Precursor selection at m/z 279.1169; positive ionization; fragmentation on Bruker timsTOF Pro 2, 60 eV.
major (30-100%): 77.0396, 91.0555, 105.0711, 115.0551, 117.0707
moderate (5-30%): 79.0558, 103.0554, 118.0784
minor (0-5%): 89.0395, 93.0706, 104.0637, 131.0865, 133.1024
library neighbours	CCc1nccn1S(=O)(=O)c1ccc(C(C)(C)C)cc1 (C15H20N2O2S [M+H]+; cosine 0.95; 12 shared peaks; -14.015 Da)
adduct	[M+H]+
candidate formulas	C14H18N2O2S (+2.6 ppm), C13H20ClFO3 (+4.0 ppm), C12H20FO4P (+4.7 ppm); 28 CHNOPSFCl formulas within 10 ppm
formula	C14H18N2O2S
precursor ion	C14H19N2O2S+
fragments	118.0784 C9H10+; 117.0707 C9H9+; 115.0551 C9H7+; 79.0558 C6H7+; 77.0396 C6H5+
groups	benzene ring, imidazole
smiles	O=S(=O)(c1ccc(C(C)(C)C)cc1)n1ccnc1C
name	1-(4-tert-butylbenzenesulfonyl)-2-methyl-1H-imidazole
